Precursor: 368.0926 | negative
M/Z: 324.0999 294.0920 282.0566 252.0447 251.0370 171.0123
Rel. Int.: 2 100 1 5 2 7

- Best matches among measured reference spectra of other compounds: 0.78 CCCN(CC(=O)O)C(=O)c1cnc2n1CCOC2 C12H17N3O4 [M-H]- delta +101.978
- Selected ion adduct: [M-H]-
- State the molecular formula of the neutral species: C15H19N3O6S
- In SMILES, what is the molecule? COc1cc(S(=O)(=O)Nc2ccn(C(C)C)n2)cc(C(=O)O)c1OC
- Which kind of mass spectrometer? Bruker timsTOF Pro 2
- CE: 20 eV
- CCS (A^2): 189.6
